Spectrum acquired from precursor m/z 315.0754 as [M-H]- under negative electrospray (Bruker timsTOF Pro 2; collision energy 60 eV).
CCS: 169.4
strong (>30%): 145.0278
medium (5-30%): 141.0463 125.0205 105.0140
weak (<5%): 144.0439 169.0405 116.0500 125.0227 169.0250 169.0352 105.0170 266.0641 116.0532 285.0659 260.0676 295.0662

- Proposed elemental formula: C17H11F3N2O
- Inferred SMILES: O=C(Nc1cnc2ccccc2c1)c1cccc(C(F)(F)F)c1
